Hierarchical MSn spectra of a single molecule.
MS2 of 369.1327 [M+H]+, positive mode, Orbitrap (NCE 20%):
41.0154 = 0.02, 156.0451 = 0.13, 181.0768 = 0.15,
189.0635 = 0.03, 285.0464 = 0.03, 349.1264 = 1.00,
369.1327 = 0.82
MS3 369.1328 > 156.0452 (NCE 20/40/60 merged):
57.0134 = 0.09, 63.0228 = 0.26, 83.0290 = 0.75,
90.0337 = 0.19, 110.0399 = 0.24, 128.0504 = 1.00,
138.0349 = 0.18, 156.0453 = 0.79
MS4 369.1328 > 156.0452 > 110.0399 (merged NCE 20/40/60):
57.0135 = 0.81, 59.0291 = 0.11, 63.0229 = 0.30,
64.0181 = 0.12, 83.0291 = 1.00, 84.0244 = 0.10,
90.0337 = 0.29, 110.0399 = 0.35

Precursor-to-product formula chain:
C17H17F4N4O+ -(C7H11F4N3)-> C10H6NO+
FORMULA	C17H16F4N4O
SMILES	Cc1cnc(C(=O)N2CCN(c3ccc(C(F)(F)F)cn3)CC2)c(F)c1
